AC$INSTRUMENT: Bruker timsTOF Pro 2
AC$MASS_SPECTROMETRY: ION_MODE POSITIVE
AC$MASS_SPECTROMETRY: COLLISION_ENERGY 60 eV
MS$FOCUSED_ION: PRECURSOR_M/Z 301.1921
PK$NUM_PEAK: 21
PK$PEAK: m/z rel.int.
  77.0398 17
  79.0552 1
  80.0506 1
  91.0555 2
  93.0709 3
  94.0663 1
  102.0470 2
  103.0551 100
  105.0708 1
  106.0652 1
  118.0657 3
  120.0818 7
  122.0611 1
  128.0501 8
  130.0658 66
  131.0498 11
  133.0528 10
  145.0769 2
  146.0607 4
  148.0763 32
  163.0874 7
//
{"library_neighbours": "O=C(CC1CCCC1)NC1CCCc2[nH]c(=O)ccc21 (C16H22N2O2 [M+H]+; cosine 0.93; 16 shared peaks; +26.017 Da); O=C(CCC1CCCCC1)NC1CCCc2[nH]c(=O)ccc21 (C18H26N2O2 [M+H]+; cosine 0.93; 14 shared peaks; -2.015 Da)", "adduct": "[M+H]+", "candidate_formulas": "C11H24N8S (+1.2 ppm), C16H29O3P (-2.0 ppm), C10H26ClFN6O (+2.5 ppm), C18H24N2O2 (+3.5 ppm); 19 CHNOPSFCl formulas within 10 ppm", "formula": "C18H24N2O2", "precursor_ion": "C18H25N2O2+", "fragments": "148.0763 C9H10NO+; 131.0498 C9H7O+; 130.0658 C9H8N+; 103.0551 C8H7+; 77.0398 C6H5+", "smiles": "O=C(CC(C1CC1)C1CC1)NC1CCCc2[nH]c(=O)ccc21"}
